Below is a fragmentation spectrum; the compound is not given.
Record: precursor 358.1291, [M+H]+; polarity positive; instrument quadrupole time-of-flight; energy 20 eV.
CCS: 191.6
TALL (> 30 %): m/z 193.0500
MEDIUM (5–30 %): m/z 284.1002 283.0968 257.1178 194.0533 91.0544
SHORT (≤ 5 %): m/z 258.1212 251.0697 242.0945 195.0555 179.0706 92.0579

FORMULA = C19H19NO6
GROUPS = ester; amide; methoxy; benzene ring
SMILES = COc1cc(C(=O)NCC(=O)OCc2ccccc2)cc2c1OCCO2
